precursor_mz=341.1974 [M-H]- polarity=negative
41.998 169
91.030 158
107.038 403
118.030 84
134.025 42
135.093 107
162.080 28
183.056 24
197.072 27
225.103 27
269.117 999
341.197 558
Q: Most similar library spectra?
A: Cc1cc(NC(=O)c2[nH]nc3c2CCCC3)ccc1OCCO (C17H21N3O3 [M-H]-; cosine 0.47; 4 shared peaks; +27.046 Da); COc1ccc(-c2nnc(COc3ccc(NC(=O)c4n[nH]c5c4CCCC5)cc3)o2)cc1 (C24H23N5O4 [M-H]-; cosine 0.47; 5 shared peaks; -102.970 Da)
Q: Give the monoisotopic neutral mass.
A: 342.2056
Q: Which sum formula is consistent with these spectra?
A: C19H26N4O2
Q: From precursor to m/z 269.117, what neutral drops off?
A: C4H10N
Q: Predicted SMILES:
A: CN(C)CCOc1ccc(NC(=O)c2n[nH]c3c2CCCCC3)cc1
Q: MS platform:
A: Orbitrap ID-X, MSn scans merged into one pseudo-MS2
Q: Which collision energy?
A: stepped or merged NCE 20/40/45/60
